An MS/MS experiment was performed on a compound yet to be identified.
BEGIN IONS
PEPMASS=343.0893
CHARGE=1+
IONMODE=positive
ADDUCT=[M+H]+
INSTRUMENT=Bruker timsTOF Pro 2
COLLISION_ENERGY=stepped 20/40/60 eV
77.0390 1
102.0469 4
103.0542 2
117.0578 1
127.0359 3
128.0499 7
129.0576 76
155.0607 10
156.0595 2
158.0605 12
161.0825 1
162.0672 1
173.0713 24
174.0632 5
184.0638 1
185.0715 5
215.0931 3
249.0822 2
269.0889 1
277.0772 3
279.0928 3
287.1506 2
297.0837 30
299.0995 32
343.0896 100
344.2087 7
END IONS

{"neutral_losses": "CO2 (carbon dioxide) to 299.0995; CH2O2 (formic acid (or H2O + CO)) to 297.0837", "formula": "C18H12F2N2O3", "smiles": "O=C(NC(C(=O)O)c1ccc(F)cc1F)c1ccc2ncccc2c1"}
